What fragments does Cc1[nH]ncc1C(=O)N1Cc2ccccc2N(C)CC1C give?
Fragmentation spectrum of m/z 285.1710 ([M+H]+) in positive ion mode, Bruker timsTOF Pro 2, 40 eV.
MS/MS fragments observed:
Product m/z  Relative intensity
109.040  1.00
120.081  0.04
121.089  0.05
134.097  0.18
144.081  0.05
145.089  0.18
148.112  0.09
160.112  0.21
162.115  0.05
166.098  0.17
177.139  0.07
